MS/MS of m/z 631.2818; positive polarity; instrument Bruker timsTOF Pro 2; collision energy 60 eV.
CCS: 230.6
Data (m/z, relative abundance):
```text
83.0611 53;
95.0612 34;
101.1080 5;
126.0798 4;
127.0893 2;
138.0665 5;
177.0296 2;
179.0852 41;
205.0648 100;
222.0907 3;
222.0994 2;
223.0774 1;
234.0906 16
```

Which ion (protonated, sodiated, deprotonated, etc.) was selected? [2M+H]+
Neutral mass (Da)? 315.1365
Write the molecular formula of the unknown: C12H21N5O3S
MS2 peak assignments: 138.0665 C6H8N3O+; 95.0612 C5H7N2+; 83.0611 C4H7N2+
Structure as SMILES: Cc1[nH]ncc1CNC(=O)N1CCCN(S(C)(=O)=O)CC1
